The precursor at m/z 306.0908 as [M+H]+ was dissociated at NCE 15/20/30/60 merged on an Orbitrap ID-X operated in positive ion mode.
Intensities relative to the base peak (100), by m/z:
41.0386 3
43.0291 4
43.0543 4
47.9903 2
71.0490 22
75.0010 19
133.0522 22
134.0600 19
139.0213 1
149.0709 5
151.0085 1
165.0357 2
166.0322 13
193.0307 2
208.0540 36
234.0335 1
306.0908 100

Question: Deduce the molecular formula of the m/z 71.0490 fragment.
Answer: C4H7O+
Question: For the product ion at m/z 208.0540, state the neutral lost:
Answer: C5H6O2
Question: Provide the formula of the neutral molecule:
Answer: C14H15N3O3S
Question: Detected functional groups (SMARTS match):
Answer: amide; methoxy; benzene ring
Question: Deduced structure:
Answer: COc1ccc(-c2nnc(NC(=O)C3CCCO3)s2)cc1
